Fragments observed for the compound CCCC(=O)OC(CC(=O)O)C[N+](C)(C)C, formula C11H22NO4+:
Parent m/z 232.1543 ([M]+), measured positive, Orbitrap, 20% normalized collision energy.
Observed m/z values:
• 85.0284 (100) (C4H5O2+)
• 232.1547 (33) (C11H22NO4+)
• 173.0811 (20) (C8H13O4+)
• 60.0808 (14) (C3H10N+)
• 144.1020 (3) (C7H14NO2+)
• 71.0491 (2) (C4H7O+)
